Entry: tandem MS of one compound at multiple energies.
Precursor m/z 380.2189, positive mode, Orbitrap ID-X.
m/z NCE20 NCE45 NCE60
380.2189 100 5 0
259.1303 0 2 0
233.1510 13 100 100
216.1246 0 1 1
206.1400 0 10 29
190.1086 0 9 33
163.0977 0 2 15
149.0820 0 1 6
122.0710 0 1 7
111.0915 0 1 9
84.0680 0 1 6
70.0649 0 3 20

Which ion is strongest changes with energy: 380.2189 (C20H26N7O+) at the low end, 233.1510 (C11H17N6+) at the high end.
1. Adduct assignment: [M+H]+
2. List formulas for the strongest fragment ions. 233.1510 C11H17N6+; 206.1400 C10H16N5+; 190.1086 C9H12N5+; 70.0649 C4H8N+
3. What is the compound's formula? C20H25N7O
4. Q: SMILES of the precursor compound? C(C)c1nnc2cc(N3CCN(C(=O)Nc4ccc(CC)cc4)CC3)cnn12
5. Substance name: 4-{3-ETHYL-[1,2,4]TRIAZOLO[4,3-B]PYRIDAZIN-7-YL}-N-(4-ETHYLPHENYL)PIPERAZINE-1-CARBOXAMIDE
